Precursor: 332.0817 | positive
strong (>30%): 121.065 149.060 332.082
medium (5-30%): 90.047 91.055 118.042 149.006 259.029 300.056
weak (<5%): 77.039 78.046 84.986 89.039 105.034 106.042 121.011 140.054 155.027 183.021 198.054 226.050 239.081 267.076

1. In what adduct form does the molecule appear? [M+H]+
2. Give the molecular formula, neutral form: C14H13N5O3S
3. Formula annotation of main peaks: 300.056 C13H10N5O2S+; 149.060 C9H9O2+; 149.006 C8H5OS+; 121.065 C8H9O+; 121.011 C7H5S+; 91.055 C7H7+; 90.047 C7H6+; 77.039 C6H5+
4. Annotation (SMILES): COC(=O)c1ccc(CSc2nnc3nc(O)c(C)nn23)cc1
5. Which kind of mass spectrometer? Bruker timsTOF Pro 2
6. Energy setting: stepped 20/40/60 eV
7. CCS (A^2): 169.2
